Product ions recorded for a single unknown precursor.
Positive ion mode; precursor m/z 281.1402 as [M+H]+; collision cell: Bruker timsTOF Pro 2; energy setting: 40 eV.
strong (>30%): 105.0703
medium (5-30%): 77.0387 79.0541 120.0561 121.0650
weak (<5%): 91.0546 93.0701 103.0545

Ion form [M+H]+; neutral M computed as 281.1402 - 1.0073 = 280.1329.
Formula: C16H16N4O, +1.8 ppm, RDBE 11 (one of 19 candidates at 10 ppm).
Here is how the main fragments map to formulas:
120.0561 C6H6N3+, loss of C10H11NO
105.0703 C8H9+, loss of C8H8N4O
103.0545 C8H7+, loss of C8H10N4O
93.0701 C7H9+, loss of C9H8N4O
79.0541 C6H7+, loss of C10H10N4O
77.0387 C6H5+, loss of C10H12N4O; phenyl
Hit: 2-(1H-1,2,3-benzotriazol-1-yl)-N-[(4-methylphenyl)methyl]acetamide, C16H16N4O, Cc1ccc(CNC(=O)Cn2nnc3ccccc32)cc1
